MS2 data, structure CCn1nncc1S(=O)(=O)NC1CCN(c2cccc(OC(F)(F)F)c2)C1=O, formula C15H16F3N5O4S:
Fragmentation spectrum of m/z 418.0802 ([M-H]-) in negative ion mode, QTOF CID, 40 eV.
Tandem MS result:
| m/z | rel. int. | ion |
|---|---|---|
| 70.030 | 25 | C3H4NO- |
| 84.991 | 120 | CF3O- |
| 105.997 | 74 | C2H4NO2S- |
| 176.033 | 146 | C7H5F3NO- |
| 201.045 | 395 | C6H9N4O2S- |
| 229.040 | 31 | C7H9N4O3S- |
| 229.060 | 39 | C10H8F3N2O- |
| 231.075 | 151 | C10H10F3N2O- |
| 244.060 | 30 |  |
| 257.055 | 130 |  |
| 259.071 | 999 |  |
| 323.032 | 53 | C11H10F3N2O4S- |
| 418.081 | 116 | C15H15F3N5O4S- |
CCS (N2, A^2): 191.7
